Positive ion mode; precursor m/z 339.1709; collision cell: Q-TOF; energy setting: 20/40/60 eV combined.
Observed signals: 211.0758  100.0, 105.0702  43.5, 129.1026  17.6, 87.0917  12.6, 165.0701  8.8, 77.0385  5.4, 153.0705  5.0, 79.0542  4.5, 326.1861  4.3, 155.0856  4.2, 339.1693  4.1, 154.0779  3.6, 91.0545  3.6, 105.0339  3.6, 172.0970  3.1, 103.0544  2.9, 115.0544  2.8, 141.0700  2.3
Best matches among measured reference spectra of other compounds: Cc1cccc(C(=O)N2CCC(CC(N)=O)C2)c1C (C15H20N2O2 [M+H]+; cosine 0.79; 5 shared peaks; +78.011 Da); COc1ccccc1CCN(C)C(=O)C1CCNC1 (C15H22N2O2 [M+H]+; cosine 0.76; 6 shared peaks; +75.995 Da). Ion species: [M+H]+. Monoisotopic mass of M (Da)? 338.1630. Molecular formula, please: C20H22N2O3. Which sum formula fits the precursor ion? C20H23N2O3+. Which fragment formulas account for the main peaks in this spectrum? 211.0758 C14H11O2+, 165.0701 C13H9+, 155.0856 C12H11+, 153.0705 C12H9+, 129.1026 C6H13N2O+, 87.0917 C4H11N2+, 79.0542 C6H7+, 77.0385 C6H5+. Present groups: amide; phenol; benzene ring; piperazine. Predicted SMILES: CC(=O)N1CCN(C(=O)c2cc(Cc3ccccc3)ccc2O)CC1.
